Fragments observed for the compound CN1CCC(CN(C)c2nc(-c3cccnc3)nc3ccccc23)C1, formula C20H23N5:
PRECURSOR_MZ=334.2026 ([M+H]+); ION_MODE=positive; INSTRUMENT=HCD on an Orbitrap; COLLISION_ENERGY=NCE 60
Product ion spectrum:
strong (>30%): 208.087
medium (5-30%): 181.076 98.096 96.080 70.065 55.054
weak (<5%): 206.071 84.080 44.049 42.034
